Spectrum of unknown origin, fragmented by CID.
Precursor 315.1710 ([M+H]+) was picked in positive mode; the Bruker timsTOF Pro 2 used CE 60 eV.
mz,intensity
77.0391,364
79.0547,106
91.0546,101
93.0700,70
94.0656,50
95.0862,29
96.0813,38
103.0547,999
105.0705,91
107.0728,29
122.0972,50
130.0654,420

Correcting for [M+H]+, the parent compound comes out at 315.1710 - 1.0073 = 314.1637 Da.
formula_candidates=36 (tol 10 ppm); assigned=C18H22N2O3; error=+2.2 ppm; rdbe=9
Assigned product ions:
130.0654 C9H8N+, loss of C9H15NO3
122.0972 C8H12N+, loss of C10H11NO3
105.0705 C8H9+, loss of C10H14N2O3
103.0547 C8H7+, loss of C10H16N2O3
94.0656 C6H8N+, loss of C12H15NO3
93.0700 C7H9+, loss of C11H14N2O3
91.0546 C7H7+, loss of C11H16N2O3; benzyl/tropylium
79.0547 C6H7+, loss of C12H16N2O3
77.0391 C6H5+, loss of C12H18N2O3; phenyl
The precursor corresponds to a C18H22N2O3 species with structure N#CCc1ccccc1CC(=O)NC1CC(O)C12CCOCC2.
